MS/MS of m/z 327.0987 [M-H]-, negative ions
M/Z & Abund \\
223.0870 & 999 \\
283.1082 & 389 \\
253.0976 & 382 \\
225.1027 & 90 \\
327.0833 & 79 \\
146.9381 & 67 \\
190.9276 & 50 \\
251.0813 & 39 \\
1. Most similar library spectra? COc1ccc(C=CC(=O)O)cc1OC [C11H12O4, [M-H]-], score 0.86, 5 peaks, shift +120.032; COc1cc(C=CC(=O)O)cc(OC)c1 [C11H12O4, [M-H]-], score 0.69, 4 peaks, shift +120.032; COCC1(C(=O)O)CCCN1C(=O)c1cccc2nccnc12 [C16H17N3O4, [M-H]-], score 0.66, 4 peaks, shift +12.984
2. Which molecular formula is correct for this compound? C17H16N2O5
3. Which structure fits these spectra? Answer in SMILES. COc1cc2nc(O)c3c(C)nc(C)c(C(=O)O)c3c2cc1OC
4. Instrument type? Orbitrap ID-X
5. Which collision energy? 20% (normalized)
